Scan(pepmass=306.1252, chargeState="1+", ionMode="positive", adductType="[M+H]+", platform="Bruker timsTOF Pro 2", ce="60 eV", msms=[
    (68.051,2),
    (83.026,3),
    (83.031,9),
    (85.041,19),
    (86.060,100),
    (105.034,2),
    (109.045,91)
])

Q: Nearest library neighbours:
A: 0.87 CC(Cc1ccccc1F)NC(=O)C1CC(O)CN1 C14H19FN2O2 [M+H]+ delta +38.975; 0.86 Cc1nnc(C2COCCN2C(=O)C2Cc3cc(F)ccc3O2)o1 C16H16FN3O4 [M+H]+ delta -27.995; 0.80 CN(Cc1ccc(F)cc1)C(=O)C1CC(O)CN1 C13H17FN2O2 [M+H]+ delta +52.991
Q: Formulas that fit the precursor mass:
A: C15H16FN3O3 (+1.2 ppm), C14H21ClFNO3 (-4.8 ppm), C8H21F2N5OS2 (+7.8 ppm); 42 CHNOPSFCl formulas within 10 ppm
Q: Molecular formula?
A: C15H16FN3O3
Q: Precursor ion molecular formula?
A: C15H17FN3O3+
Q: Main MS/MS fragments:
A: 109.045 C7H6F+, 86.060 C4H8NO+, 85.041 C3H5N2O+
Q: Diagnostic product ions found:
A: 109.045 = fluorobenzyl
Q: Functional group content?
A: amide, benzene ring, morpholine, aryl fluoride
Q: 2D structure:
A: Cc1nnc(C2COCCN2C(=O)Cc2ccc(F)cc2)o1
Q: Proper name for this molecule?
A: 2-(4-fluorophenyl)-1-[3-(5-methyl-1,3,4-oxadiazol-2-yl)morpholin-4-yl]ethan-1-one
